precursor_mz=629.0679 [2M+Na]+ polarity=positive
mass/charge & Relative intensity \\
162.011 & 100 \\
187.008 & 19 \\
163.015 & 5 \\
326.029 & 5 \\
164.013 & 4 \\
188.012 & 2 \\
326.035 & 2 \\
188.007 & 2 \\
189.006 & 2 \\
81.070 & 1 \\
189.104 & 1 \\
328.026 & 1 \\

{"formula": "C15H13NO2S2", "smiles": "Cc1cccc(S(=O)Cc2ncc(-c3cccs3)o2)c1", "instrument": "Bruker timsTOF Pro 2", "collision_energy": "60 eV", "ccs": "244.1"}
